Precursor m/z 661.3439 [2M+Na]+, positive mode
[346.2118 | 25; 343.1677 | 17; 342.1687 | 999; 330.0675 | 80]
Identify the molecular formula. C18H25NO4. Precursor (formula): C36H50N2NaO8+. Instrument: Bruker timsTOF Pro 2. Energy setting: 20 eV. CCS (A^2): 237.6.
